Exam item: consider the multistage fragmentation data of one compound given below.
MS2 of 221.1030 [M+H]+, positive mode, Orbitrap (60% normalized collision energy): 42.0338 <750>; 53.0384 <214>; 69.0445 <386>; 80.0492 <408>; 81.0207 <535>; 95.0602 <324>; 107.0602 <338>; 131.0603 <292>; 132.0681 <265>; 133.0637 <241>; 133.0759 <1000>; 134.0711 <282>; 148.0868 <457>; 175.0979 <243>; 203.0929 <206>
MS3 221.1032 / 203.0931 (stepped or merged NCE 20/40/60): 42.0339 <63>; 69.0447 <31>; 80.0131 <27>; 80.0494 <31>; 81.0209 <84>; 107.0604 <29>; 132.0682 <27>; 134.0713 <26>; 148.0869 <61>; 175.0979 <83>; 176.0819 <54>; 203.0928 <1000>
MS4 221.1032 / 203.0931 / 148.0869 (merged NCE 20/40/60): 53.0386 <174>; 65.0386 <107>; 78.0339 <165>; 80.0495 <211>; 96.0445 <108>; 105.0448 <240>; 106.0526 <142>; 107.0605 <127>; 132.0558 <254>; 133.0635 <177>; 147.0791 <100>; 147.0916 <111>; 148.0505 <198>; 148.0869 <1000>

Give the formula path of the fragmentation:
C10H13N4O2+, minus H2O gives C10H11N4O+, minus C2HNO gives C8H10N3+
{"formula": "C10H12N4O2", "smiles": "Cc1cnn(-c2c(C(=O)O)c(C)nn2C)c1"}
